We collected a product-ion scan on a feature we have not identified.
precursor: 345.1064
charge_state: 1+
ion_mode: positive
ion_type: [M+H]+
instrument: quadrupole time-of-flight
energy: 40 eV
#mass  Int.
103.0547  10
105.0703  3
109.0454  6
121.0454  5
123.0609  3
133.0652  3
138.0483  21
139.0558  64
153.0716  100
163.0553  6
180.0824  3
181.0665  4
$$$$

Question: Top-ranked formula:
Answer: C15H15F3N2O4
Question: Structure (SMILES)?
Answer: COc1cccc(CCC(=O)Nc2c(OC(F)F)noc2C)c1F
Question: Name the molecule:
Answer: N-[3-(difluoromethoxy)-5-methyl-1,2-oxazol-4-yl]-3-(2-fluoro-3-methoxyphenyl)propanamide
